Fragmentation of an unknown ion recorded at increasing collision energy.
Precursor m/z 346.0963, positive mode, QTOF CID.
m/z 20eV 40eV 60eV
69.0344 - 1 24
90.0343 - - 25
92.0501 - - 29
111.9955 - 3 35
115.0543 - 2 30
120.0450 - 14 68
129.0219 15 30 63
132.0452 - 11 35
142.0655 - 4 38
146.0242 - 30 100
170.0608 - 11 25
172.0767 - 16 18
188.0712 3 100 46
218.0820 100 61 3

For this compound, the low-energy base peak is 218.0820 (C12H12NO3+) and the high-energy base peak is 146.0242 (C8H4NO2+).
Fragmented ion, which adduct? [M+H]+. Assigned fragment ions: 218.0820 C12H12NO3+, 188.0712 C11H10NO2+, 172.0767 C11H10NO+, 170.0608 C11H8NO+, 146.0242 C8H4NO2+, 142.0655 C10H8N+, 132.0452 C8H6NO+, 129.0219 C5H6ClN2+. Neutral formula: C17H16ClN3O3. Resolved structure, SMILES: O=C(Nc1ccc(Cl)cn1)c1ccccc1NC(=O)C1CCOC1.
